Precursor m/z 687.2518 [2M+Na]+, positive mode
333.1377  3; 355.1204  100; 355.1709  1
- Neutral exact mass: 332.1307
- Give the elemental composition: C16H20N4O2S
- MS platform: Bruker timsTOF Pro 2
- Energy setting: stepped 20/40/60 eV
- Collision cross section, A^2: 244.5
